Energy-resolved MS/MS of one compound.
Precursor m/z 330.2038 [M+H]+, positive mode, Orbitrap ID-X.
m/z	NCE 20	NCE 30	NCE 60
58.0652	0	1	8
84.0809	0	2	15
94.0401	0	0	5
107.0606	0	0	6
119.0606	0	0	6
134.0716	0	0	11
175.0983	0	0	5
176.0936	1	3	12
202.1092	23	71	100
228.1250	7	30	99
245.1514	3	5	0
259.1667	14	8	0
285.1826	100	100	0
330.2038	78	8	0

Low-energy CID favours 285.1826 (C15H21N6+), whereas high-energy CID favours 202.1092 (C10H12N5+).
Formula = C16H23N7O
Smiles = Cc1cc(-n2cccn2)nc(N2CCN(C(C)(C)C(N)=O)CC2)n1
